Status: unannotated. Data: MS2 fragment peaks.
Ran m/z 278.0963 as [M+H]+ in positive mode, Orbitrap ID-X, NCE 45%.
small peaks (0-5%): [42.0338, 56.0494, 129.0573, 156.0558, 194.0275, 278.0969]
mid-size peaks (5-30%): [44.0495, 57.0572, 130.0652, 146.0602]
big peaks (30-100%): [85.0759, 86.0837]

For [M+H]+ the neutral molecule weighs 278.0963 - 1.0073 = 277.0890.
18 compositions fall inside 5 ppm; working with C13H15N3O2S (+1.9 ppm; RDBE 8).
Interpreting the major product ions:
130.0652 C9H8N+, loss of C4H8N2O2S
86.0837 C4H10N2+, loss of C9H6NO2S
85.0759 C4H9N2+, loss of C9H7NO2S
57.0572 C3H7N+, loss of C10H9N2O2S
56.0494 C3H6N+, loss of C10H10N2O2S
44.0495 C2H6N+, loss of C11H10N2O2S
ID: c1cncc2cccc(S(=O)(=O)N3CCNCC3)c12  FORMULA: C13H15N3O2S
What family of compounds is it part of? Isoquinolines and derivatives
